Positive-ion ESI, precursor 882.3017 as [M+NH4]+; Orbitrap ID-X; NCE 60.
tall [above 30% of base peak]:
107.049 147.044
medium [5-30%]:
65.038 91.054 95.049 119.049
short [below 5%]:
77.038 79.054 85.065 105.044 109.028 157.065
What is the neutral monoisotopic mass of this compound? 864.2688
Determine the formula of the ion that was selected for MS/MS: C40H52NO21+
What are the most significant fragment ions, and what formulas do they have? 147.044 C9H7O2+; 119.049 C8H7O+; 107.049 C7H7O+; 95.049 C6H7O+; 91.054 C7H7+; 65.038 C5H5+
Give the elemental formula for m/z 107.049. C7H7O+
Neutral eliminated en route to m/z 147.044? C31H45NO19
Are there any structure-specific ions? 147.044 = coumaroyl acylium, 107.049 = hydroxybenzyl, 91.054 = benzyl/tropylium, 77.038 = phenyl
Predicted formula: C40H48O21
RDBE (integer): 17
Chemical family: Carboxylic acids and derivatives / Pentacarboxylic acids and derivatives
What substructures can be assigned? carboxylic acid, ester, lactone, phenol, alcohol, glycoside, benzene ring
Annotation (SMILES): CC(C)CC1(C(=O)OCc2ccc(OC3OC(CO)C(O)C(O)C3O)cc2)CC(=O)OC(C(=O)O)CC(=O)OCC2OC(O1)C(OC(=O)C=Cc1ccc(O)cc1)C(O)C2O
